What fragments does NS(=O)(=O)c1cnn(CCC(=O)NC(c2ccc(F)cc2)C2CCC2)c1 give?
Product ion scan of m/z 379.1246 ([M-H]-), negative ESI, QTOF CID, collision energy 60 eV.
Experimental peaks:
**+++ (above 30% of base peak)** 77.965 [NO2S-]; 146.003 [C3H4N3O2S-]
**++ (5-30%)** 67.029 [C3H3N2-]; 129.985
**+ (below 5%)** 78.973 [HNO2S-]
CCS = 192.9
